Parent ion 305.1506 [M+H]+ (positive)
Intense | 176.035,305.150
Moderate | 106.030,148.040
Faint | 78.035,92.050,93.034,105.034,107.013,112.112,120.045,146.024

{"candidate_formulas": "C14H25FN2S2 (-3.3 ppm), C16H20N2O4 (+3.3 ppm), C15H23F2O2P (+9.7 ppm); 31 CHNOPSFCl formulas within 10 ppm", "formula": "C16H20N2O4", "smiles": "CC1CC(CO)CCN1C(=O)c1cccc2c1OCC(=O)N2", "instrument": "Bruker timsTOF Pro 2", "collision_energy": "stepped 20/40/60 eV", "ccs": "170.4"}
